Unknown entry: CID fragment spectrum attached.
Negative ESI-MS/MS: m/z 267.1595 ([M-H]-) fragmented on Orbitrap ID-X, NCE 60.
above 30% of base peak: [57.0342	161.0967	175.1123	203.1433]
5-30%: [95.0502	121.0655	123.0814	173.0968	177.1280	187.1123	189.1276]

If [M-H]- is correct, the neutral compound is 267.1595 + 1.0073 = 268.1668 Da.
We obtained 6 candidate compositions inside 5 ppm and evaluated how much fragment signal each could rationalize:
C10H25ClN4O2 +0.6 ppm, 23%
C9H25N4O3P +1.3 ppm, 50%
C13H26F2OS -1.7 ppm, 11%
C15H24O4 -2.5 ppm, 91%
C8H21FN6O3 +3.2 ppm, 58%
Highest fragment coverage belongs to C15H24O4, which deviates by -2.5 ppm and has RDBE 4.
Which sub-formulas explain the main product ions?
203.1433 C14H19O-, loss of CH4O3
189.1276 C13H17O-, loss of C2H6O3
177.1280 C12H17O-, loss of C3H6O3
175.1123 C12H15O-, loss of C3H8O3
161.0967 C11H13O-, loss of C4H10O3
95.0502 C6H7O-, loss of C9H16O3
57.0342 C3H5O-, loss of C12H18O3
Record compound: 3alpha-hydroxyilicic acid [C15H24O4] C=C(C(=O)O)C1CCC2(C)CCC(O)C(C)(O)C2C1
Biosynthetic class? Terpenoids > Sesquiterpenoids > Eudesmane sesquiterpenoids
Which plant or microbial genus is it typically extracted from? Dittrichia
